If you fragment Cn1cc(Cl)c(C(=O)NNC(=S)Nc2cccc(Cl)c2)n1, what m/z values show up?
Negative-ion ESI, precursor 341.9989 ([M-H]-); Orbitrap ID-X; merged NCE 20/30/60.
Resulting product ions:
ions <- data.frame(masses = c(57.0089, 57.9751, 115.0296, 151.0060, 155.0120, 173.0225, 191.9960, 214.9790, 308.0099, 341.9978),
  heights = c(4, 3, 9, 100, 28, 35, 3, 3, 86, 6))
